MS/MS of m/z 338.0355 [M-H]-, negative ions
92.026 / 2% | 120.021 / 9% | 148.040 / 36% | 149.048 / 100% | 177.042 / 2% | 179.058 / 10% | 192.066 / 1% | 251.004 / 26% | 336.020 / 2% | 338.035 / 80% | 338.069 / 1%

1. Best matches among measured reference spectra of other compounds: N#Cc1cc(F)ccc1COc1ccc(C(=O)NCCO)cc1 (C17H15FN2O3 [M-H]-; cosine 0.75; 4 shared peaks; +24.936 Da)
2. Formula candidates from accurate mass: C16H15Cl2NO3 (-0.4 ppm), C11H18Cl2F3NOS (-3.1 ppm), C13H8F3N5OS (+7.7 ppm); 106 CHNOPSFCl formulas within 10 ppm
3. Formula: C16H15Cl2NO3
4. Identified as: 4-[(3,4-dichlorophenyl)methoxy]-N-(2-hydroxyethyl)benzamide
5. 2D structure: O=C(NCCO)c1ccc(OCc2ccc(Cl)c(Cl)c2)cc1
6. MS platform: Bruker timsTOF Pro 2
7. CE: 20 eV
8. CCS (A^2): 188.7
